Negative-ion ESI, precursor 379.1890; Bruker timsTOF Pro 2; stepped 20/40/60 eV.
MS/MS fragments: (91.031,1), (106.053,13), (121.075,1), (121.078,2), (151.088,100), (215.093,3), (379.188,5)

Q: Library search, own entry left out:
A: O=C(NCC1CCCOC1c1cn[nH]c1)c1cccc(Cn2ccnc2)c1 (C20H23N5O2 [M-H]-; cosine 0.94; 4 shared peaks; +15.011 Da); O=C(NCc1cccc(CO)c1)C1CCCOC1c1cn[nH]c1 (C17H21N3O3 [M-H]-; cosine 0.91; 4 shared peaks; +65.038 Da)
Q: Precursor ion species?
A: [M-H]-
Q: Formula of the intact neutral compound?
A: C20H24N6O2
Q: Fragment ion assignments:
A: 151.088 C8H11N2O-; 106.053 C6H6N2-
Q: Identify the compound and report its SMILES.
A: CCc1c(C(=O)NCC2CCCOC2c2cn[nH]c2)cnn1-c1ccccn1
